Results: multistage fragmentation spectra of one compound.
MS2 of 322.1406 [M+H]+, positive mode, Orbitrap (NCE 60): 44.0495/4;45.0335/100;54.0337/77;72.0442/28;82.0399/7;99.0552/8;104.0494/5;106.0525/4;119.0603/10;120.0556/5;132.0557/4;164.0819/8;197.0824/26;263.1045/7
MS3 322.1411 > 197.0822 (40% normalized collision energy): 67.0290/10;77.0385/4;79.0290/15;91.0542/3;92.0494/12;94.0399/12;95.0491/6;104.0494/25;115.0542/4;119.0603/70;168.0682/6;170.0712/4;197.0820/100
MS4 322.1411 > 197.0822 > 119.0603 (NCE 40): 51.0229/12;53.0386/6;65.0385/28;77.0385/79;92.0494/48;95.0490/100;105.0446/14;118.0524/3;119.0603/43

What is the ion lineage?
C16H16N7O+ -(C5H7N3O)-> C11H9N4+
Formula: C16H15N7O
Smiles: OCCn1cc(Nc2ccc3nnc(-c4ccccc4)n3n2)cn1
